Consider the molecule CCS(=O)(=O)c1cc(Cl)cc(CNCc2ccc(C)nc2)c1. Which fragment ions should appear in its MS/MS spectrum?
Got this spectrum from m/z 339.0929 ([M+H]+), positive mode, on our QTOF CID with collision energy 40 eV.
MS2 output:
# m/e,rel. int.,label
81.0707,2,
93.0574,6,C6H7N+
94.0657,5,C6H8N+
106.0655,6,C7H8N+
107.0732,18,C7H9N+
108.0812,100,C7H10N+
121.0764,4,C7H9N2+
172.9826,7,C7H6ClOS+
CCS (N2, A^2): 168.3
